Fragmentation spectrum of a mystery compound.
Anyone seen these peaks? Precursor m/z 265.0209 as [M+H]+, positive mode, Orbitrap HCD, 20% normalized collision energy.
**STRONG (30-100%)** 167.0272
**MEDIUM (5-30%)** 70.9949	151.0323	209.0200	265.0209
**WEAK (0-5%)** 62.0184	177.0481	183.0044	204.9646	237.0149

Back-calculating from [M+H]+, 265.0209 - 1.0073 yields a neutral mass of 264.0136 Da.
Within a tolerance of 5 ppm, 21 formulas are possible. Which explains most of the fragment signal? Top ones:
C9H10ClFN2O2S +0.3 ppm, 97%
C10H8N4OS2 -1.2 ppm, 100%
C7H6F2N4O3S +2.9 ppm, 81%
C6H11ClF2N2O3S -4.1 ppm, 83%
C12H9ClN2OS +4.6 ppm, 82%
Tie-break: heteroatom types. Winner C10H8N4OS2 (-1.2 ppm, RDBE 9); runner-up C9H10ClFN2O2S needs more element kinds.
Product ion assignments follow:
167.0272 C7H7N2OS+, loss of C3H2N2S
151.0323 C7H7N2S+, loss of C3H2N2OS
Identified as Cc1csc2c(=O)n(Cc3csnn3)cnc12 (molecular formula C10H8N4OS2).
